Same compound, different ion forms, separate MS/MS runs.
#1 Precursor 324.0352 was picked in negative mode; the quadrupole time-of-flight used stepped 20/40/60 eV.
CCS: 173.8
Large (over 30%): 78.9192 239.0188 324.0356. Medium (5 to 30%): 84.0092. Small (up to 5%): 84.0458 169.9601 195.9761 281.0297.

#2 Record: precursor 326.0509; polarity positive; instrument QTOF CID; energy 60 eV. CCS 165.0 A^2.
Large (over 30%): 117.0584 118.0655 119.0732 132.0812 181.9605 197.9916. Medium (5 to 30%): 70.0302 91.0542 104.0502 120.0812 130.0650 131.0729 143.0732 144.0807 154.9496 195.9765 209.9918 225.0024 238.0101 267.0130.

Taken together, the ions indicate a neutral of 325.0425 from 324.0352 as [M-H]-, 325.0436 from 326.0509 as [M+H]+.
FORMULA: C13H16BrN3O2
FRAGMENTS: from the [M-H]- precursor, 281.0297 C12H14BrN2O-, 239.0188 C10H12BrN2-, 84.0092 C3H2NO2-, 78.9192 Br-
SMILES: NC(=O)CC(=O)N1CCN(c2cccc(Br)c2)CC1
NAME: 3-[4-(3-bromophenyl)piperazin-1-yl]-3-oxopropanamide
